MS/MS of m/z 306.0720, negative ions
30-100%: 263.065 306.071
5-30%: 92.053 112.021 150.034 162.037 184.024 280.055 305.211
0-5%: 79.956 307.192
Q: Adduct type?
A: [M-H]-
Q: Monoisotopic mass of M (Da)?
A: 307.0791
Q: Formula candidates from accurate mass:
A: C14H14FN3O2S (+0.7 ppm), C8H17Cl2F2N5O (+4.7 ppm), C8H16F3N3O4S (-6.8 ppm); 55 CHNOPSFCl formulas within 10 ppm
Q: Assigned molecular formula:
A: C14H14FN3O2S
Q: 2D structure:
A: c1cc(N(CC(=O)NC(N)=O)Cc2cccs2)ccc1F
Q: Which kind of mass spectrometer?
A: Bruker timsTOF Pro 2
Q: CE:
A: stepped 20/40/60 eV
Q: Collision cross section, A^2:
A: 194.8
